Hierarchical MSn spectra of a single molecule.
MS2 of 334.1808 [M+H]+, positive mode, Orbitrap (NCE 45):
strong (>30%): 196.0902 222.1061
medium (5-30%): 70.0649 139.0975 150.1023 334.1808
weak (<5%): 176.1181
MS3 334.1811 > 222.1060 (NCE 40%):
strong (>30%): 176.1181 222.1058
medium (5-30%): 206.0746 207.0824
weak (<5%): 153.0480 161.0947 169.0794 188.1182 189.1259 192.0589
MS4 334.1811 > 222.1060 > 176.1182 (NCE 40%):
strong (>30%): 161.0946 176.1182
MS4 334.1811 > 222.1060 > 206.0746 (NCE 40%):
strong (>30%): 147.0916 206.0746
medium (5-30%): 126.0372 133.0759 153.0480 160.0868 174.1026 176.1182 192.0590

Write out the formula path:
C15H24N7S+ -(C4H8N4)-> C11H16N3S+ -(CH2S)-> C10H14N3+
C15H24N7S+ -(C4H8N4)-> C11H16N3S+ -(CH4)-> C10H12N3S+
Formula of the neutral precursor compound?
C15H23N7S
SMILES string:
CCc1cc(N2CCN(CCn3nccn3)CC2)nc(SC)n1
Structure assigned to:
4-ethyl-2-(methylsulfanyl)-6-{4-[2-(2H-1,2,3-triazol-2-yl)ethyl]piperazin-1-yl}pyrimidine
